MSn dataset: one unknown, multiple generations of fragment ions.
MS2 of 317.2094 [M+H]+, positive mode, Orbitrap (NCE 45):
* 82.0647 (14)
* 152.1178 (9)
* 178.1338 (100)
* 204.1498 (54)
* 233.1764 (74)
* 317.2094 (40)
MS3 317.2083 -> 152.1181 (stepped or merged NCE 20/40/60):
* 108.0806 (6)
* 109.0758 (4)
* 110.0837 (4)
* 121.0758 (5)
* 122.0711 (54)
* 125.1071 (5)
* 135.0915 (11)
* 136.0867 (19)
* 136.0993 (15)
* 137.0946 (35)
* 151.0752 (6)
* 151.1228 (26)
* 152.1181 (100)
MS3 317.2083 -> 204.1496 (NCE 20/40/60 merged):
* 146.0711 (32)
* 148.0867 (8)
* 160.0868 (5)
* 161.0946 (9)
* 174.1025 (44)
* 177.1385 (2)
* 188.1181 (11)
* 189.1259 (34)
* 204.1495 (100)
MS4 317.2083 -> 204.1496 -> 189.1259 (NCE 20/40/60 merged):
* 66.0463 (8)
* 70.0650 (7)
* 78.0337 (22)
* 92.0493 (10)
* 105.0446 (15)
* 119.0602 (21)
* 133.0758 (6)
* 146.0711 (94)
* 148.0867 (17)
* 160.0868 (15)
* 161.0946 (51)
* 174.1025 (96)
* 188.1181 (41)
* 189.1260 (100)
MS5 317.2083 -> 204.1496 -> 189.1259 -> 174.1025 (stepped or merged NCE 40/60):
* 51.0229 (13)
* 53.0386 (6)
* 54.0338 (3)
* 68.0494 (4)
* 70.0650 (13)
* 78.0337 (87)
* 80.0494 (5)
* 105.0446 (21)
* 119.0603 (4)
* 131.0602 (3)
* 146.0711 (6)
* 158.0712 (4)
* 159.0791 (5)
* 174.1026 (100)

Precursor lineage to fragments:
C16H25N6O+ -(C8H11N3O)-> C8H14N3+
C16H25N6O+ -(C4H7N3O)-> C12H18N3+ -(CH3)-> C11H15N3+ -(CH3)-> C10H12N3+
formula	C16H24N6O
smiles	Cc1noc(CN2CCN(c3cc(C(C)(C)C)ncn3)CC2)n1
